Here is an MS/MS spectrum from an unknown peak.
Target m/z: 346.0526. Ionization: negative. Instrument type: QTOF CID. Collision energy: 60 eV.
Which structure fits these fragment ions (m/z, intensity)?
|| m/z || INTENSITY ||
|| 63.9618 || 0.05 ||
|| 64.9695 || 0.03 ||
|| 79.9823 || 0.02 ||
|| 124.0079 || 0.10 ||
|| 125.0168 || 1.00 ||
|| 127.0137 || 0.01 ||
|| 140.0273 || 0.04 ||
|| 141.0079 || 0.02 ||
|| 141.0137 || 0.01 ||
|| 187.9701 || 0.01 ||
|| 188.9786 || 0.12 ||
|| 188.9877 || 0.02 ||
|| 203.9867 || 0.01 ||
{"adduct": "[M-H]-", "neutral_mass": "347.0594", "precursor_ion": "C14H17ClNO5S-", "fragments": "188.9786 C7H6ClO2S-, 125.0168 C7H6Cl-, 63.9618 O2S-", "formula": "C14H18ClNO5S", "rdbe": "6", "groups": "carboxylic acid, methoxy, sulfonamide, benzene ring, pyrrolidine, aryl chloride", "smiles": "COCC1(C(=O)O)CCCN1S(=O)(=O)c1ccc(Cl)c(C)c1"}
